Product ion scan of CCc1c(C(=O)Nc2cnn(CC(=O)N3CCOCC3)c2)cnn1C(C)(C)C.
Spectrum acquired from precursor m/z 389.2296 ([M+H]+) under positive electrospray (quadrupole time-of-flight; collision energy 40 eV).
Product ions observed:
over 30%	123.0556 / 218.1039 / 333.1675
5 to 30%	96.0561 / 97.0764 / 100.0762 / 128.0710 / 188.0936 / 189.0774 / 190.0859 / 211.1194 / 237.0984 / 315.1572
CCS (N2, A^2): 210.2
